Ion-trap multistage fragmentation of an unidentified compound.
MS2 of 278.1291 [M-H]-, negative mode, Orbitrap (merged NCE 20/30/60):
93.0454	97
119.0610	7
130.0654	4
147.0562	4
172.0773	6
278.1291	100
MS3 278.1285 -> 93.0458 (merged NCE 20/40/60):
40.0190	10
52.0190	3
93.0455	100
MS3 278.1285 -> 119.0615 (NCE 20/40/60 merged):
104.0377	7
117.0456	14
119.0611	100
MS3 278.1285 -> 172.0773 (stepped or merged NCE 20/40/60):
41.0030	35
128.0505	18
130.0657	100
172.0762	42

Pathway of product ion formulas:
C17H16N3O- -(C12H11NO)-> C5H5N2-
C17H16N3O- -(C10H9NO)-> C7H7N2-
C17H16N3O- -(C6H6N2)-> C11H10NO-
Proposed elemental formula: C17H17N3O
Name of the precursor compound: Ramosetron
Report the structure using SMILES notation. C1(C(=O)c2cn(C)c3ccccc23)CCc2nc[nH]c2C1
